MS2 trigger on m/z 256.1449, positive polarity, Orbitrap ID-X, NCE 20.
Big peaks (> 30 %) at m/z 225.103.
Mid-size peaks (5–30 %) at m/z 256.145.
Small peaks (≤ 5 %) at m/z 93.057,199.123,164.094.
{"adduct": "[M+H]+", "candidate_formulas": "C7H19ClFN7 (+0.7 ppm), C15H17N3O (+1.8 ppm), C12H18FN3O2 (-2.7 ppm), C13H22NO2P (-4.7 ppm); 5 CHNOPSFCl formulas within 5 ppm", "formula": "C15H17N3O", "fragments": "225.103 C14H13N2O+, 93.057 C6H7N+", "smiles": "CNC(=O)c1ccc(C)c(NCc2ccncc2)c1"}
